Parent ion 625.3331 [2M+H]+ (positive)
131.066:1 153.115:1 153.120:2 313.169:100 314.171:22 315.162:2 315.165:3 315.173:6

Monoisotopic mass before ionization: 312.1620
Elemental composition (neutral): C14H24N4O2S
Write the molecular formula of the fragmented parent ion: C28H49N8O4S2+
For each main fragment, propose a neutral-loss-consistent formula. 313.169 C14H25N4O2S+
Unsaturation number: 5
Top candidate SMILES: Cc1nnc2n1CC(NS(=O)(=O)CC1CCCCC1)CC2
Known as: 1-cyclohexyl-N-{3-methyl-5H,6H,7H,8H-[1,2,4]triazolo[4,3-a]pyridin-6-yl}methanesulfonamide
MS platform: Bruker timsTOF Pro 2
Collision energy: 20/40/60 eV combined
Collision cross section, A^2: 238.0
